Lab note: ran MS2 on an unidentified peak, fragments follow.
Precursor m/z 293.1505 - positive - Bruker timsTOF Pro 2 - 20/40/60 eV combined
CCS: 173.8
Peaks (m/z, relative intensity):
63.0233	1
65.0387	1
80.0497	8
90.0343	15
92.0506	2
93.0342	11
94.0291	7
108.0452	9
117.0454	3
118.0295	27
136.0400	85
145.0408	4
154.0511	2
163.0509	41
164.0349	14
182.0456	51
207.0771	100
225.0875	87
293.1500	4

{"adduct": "[M+H]+", "precursor_ion": "C15H21N2O4+", "fragments": "225.0875 C10H13N2O4+, 207.0771 C10H11N2O3+, 163.0509 C8H7N2O2+, 136.0400 C7H6NO2+, 118.0295 C7H4NO+", "formula": "C15H20N2O4", "groups": "carboxylic acid; amide; pyridine", "smiles": "Cc1nc(C(=O)NCCOC2CCCC2)ccc1C(=O)O"}
